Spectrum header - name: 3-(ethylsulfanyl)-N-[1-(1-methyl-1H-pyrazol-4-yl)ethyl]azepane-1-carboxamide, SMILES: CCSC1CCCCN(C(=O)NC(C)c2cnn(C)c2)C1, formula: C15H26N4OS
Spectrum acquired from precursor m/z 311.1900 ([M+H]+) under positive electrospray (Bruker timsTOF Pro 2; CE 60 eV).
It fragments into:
S [above 30% of base peak]: 109.0765 | M [5-30%]: 79.0548, 81.0707, 83.0612, 158.0637, 82.0663, 75.0273, 67.0422
